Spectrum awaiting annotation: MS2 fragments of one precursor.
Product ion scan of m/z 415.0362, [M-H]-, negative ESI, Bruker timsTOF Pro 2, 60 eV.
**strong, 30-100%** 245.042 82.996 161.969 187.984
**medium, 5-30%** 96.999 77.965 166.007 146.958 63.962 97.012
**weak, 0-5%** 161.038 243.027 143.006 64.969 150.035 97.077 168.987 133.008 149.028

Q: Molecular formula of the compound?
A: C17H18ClFN2O3S2
Q: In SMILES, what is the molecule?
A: Fc1cccc(Cl)c1CC(=O)N1CCC(NS(=O)(=O)c2cccs2)CC1
